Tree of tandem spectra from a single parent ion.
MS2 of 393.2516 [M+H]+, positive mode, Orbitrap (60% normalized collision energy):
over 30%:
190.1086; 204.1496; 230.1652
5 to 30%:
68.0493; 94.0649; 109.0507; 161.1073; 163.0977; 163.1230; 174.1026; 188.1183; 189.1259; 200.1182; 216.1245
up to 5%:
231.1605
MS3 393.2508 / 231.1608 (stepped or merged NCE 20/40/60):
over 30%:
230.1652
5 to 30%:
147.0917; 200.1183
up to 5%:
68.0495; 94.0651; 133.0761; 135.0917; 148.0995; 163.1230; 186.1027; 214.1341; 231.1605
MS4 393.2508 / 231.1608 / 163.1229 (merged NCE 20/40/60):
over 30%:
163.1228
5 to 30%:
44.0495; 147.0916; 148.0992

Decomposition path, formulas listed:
C21H29N8+, minus C8H10N4 gives C13H19N4+, minus C3H4N2 gives C10H15N2+
- Proposed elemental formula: C21H28N8
- Which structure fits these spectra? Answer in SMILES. CCc1c(C)nc(C2CC2)nc1N1CCN(c2c(C)c(C)nc3ncnn23)CC1
